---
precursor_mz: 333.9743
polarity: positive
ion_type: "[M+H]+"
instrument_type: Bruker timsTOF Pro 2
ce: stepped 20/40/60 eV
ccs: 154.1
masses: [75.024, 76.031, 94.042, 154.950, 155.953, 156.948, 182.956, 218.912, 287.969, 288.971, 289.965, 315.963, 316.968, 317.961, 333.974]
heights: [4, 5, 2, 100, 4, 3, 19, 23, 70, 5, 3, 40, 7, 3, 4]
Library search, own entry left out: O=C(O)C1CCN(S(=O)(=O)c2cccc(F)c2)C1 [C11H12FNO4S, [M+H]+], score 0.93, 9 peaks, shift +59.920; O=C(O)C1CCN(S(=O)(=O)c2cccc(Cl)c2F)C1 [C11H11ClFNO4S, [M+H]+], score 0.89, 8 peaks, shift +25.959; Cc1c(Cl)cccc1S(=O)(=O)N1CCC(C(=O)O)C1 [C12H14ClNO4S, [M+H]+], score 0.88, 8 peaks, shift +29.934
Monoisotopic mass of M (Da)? 332.9670
Chemical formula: C11H12BrNO4S
What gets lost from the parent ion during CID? H2O (water) to 315.963; CH2O2 (formic acid (or H2O + CO)) to 287.969
Predicted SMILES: O=C(O)C1CCN(S(=O)(=O)c2ccccc2Br)C1
Which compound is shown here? 1-(2-bromobenzenesulfonyl)pyrrolidine-3-carboxylic acid
